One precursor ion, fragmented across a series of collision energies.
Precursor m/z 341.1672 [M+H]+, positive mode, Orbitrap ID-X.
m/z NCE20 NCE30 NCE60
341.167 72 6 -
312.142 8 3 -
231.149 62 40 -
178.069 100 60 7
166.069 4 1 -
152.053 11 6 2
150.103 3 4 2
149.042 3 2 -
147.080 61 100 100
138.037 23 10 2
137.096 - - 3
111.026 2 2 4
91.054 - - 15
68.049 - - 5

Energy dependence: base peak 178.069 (C10H12NS+) at low CE -> 147.080 (C10H11O+) at high CE.
FORMULA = C20H24N2OS
SMILES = CCCc1ccc(C(=O)N2CC(N3CCc4sccc4C3)C2)cc1
